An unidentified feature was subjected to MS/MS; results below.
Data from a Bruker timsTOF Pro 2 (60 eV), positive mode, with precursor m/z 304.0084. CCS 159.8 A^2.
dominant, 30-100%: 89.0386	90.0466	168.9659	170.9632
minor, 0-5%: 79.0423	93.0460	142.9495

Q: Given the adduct [M+H]+, what is the neutral mass? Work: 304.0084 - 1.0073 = 303.0011 Da.
Allowing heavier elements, C13H10BrN3O fits at +1.3 ppm (RDBE 10).
So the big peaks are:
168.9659 C7H6Br+, loss of C6H5N3O
90.0466 C7H6+, loss of C6H5BrN3O
89.0386 C7H5+, loss of C6H6BrN3O
Assign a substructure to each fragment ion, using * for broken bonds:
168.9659 *Cc1cccc(Br)c1
90.0466 *Cc1cccc(*)c1
89.0386 *Cc1cccc(*)c1
With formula C13H10BrN3O, the structure that explains the spectrum is c1c(Br)cccc1COc1nnc2ccccn12.
